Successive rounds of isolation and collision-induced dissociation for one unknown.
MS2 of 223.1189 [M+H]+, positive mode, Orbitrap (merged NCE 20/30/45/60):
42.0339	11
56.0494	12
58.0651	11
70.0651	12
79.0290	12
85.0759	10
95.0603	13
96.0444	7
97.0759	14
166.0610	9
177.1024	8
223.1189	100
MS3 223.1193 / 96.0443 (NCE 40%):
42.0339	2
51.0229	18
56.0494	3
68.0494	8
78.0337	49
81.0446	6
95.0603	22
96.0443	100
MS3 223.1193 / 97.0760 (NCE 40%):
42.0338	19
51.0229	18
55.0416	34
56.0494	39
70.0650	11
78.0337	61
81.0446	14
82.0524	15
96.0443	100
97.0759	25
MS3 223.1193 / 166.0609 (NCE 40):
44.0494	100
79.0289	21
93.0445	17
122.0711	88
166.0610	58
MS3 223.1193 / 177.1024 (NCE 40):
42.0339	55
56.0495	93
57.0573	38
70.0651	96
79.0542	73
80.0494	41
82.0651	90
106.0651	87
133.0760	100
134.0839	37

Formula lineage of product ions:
C10H15N4O2+, minus C5H6N2O2 gives C5H9N2+
C10H15N4O2+, minus C3H7N gives C7H8N3O2+
C10H15N4O2+, minus H2N2O gives C10H13N2O+
formula: C10H14N4O2
smiles: CN1CCN(c2ccc(C(=O)O)nn2)CC1
